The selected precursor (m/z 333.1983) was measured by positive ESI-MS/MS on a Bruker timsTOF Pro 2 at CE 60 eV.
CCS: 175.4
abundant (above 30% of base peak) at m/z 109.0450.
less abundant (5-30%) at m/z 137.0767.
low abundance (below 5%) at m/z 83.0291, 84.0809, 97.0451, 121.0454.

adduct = [M+H]+
neutral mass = 332.1900
candidate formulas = C11H27ClF2N6O (+2.2 ppm), C10H27F2N6O2P (+2.7 ppm), C19H25FN2O2 (+3.1 ppm), C18H33ClOS (-9.2 ppm); 27 CHNOPSFCl formulas within 10 ppm
formula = C19H25FN2O2
precursor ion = C19H26FN2O2+
smiles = CC(C)(C(=O)N1CCC(NC(=O)C2CC2)CC1)c1cccc(F)c1
name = N-{1-[2-(3-fluorophenyl)-2-methylpropanoyl]piperidin-4-yl}cyclopropanecarboxamide
